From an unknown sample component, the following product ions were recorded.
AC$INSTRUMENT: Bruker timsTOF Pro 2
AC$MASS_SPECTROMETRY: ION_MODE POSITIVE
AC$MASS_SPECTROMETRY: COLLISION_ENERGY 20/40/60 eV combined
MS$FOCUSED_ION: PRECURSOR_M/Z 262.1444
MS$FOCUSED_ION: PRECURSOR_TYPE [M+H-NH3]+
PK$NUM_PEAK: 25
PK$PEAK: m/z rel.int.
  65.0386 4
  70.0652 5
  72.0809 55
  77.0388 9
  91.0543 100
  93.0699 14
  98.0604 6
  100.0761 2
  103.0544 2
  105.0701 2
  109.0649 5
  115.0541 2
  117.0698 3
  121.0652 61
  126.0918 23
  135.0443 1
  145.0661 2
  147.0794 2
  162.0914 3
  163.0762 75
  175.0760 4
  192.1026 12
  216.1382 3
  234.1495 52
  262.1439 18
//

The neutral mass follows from [M+H-NH3]+ as 262.1444 + 16.0193 = 278.1637 Da.
Neutral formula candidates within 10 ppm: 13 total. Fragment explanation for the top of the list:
C15H22N2O3 +2.3 ppm, 99%
C9H23N6O2P +6.0 ppm, 98%
C8H19FN8O2 +7.8 ppm, 99%
Candidate C15H22N2O3 preferred (+2.3 ppm, RDBE 6); candidates such as C8H19FN8O2 achieve the same coverage only with more heteroatom kinds.
Product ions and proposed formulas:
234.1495 C14H20NO2+, loss of carbon monoxide (CO)
192.1026 C11H14NO2+, loss of C4H6O
163.0762 C10H11O2+, loss of C5H9NO
126.0918 C7H12NO+, loss of C8H8O2
121.0652 C8H9O+, loss of C7H11NO2
93.0699 C7H9+, loss of C8H11NO3
91.0543 C7H7+, loss of C8H13NO3
77.0388 C6H5+, loss of C9H15NO3; phenyl
72.0809 C4H10N+, loss of C11H10O3
Solution: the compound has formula C15H22N2O3 and SMILES Cc1cccc(OCCC(=O)NCC(C)(C)C(N)=O)c1.
